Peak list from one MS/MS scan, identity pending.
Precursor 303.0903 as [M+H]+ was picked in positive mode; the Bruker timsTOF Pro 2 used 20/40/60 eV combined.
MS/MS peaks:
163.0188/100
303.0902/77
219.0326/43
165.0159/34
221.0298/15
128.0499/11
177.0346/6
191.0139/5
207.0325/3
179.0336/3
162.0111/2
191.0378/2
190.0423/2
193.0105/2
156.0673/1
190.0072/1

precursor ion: C16H16ClN2O2+
fragments: 219.0326 C11H8ClN2O+, 207.0325 C10H8ClN2O+, 128.0499 C9H6N+
formula: C16H15ClN2O2
rdbe: 10
groups: amide; alcohol; benzene ring; pyridine; piperidine; aryl chloride
smiles: O=C(c1ccnc2cc(Cl)ccc12)N1CCC2(O)CC2C1
